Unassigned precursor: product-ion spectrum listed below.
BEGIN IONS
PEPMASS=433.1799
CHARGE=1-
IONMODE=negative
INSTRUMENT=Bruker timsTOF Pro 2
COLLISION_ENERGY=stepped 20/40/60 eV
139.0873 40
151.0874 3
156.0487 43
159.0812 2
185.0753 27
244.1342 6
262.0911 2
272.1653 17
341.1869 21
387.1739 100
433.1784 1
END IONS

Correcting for [M+HCOO]-, the parent compound comes out at 433.1799 - 44.9982 = 388.1817 Da.
Taking C21H28N2O3S from the 96 candidates at 10 ppm (-0.9 ppm error, RDBE 9).
Annotated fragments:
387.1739 C21H27N2O3S-, loss of formic acid from the adduct (CH2O2)
341.1869 C20H25N2O3-, loss of C2H4O2S
244.1342 C15H18NO2-, loss of C7H11NO3S
185.0753 C8H13N2OS-, loss of C14H16O4
156.0487 C7H10NOS-, loss of C15H19NO4
139.0873 C7H11N2O-, loss of C15H18O4S
Fragments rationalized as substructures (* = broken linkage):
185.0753 *N1CSCC1C(=O)NCC1CC1
156.0487 *SCC(*)C(=O)NCC1CC1
Spectrum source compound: COc1ccc2c(c1)CCCC2CC(=O)N1CSCC1C(=O)NCC1CC1, C21H28N2O3S.
